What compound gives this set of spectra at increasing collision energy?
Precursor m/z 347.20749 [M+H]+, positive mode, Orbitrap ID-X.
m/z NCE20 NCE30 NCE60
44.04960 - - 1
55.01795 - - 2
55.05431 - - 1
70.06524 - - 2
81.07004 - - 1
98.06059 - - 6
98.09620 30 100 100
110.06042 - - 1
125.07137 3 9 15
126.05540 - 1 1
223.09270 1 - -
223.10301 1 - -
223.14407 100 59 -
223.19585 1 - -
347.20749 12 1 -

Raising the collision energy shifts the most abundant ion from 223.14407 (C12H19N2O2+) to 98.09620 (C6H12N+).
Major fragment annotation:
223.14407 C12H19N2O2+, 125.07137 C6H9N2O+, 98.09620 C6H12N+
Composition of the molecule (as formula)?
C18H26N4O3
2D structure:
Cc1ncnc(OCC2CCN(C(=O)C3CCC(=O)NC3)CC2)c1C
